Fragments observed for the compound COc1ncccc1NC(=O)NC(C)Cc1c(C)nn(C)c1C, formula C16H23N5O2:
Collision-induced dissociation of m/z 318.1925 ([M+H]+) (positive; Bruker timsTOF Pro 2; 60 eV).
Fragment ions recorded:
{"mass": [82.0655, 94.0654, 95.0728, 109.0769, 110.0477, 123.0921, 136.0995, 151.1237], "RelativeIntensity": [0.249, 0.472, 0.279, 0.496, 0.249, 1.000, 0.242, 0.732], "label": ["C5H8N+", "C6H8N+", "", "C6H9N2+", "", "C7H11N2+", "C8H12N2+", "C9H15N2+"]}
